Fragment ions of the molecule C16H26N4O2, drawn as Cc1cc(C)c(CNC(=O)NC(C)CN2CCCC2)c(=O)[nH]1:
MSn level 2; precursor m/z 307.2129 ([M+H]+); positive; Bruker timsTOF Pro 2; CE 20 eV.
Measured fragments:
strong (>30%): 155.119 [C8H15N2O+] 136.077 [C8H10NO+] 153.103 [C8H13N2O+]
medium (5-30%): 307.214 [C16H27N4O2+] 129.140 [C7H17N2+] 112.113 [C7H14N+]
weak (<5%): 236.140 [C12H18N3O2+]
CCS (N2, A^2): 175.0
